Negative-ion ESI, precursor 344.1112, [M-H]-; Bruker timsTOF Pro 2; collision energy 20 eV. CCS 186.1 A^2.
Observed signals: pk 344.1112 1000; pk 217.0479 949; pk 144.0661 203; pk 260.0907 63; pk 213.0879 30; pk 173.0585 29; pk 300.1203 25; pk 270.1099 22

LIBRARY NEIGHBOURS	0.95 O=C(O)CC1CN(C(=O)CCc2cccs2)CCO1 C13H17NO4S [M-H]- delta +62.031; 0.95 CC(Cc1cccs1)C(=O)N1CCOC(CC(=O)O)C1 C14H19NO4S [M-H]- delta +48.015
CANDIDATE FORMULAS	C16H18F3NO4 (-0.9 ppm), C11H24NO9P (-1.1 ppm), C10H22F2N5O2PS (-4.4 ppm); 67 CHNOPSFCl formulas within 10 ppm
FORMULA	C16H18F3NO4
FRAGMENTS	260.0907 C12H13F3NO2-; 144.0661 C6H10NO3-
RDBE	7
SMILES	O=C(O)CC1CN(C(=O)CCc2ccc(C(F)(F)F)cc2)CCO1
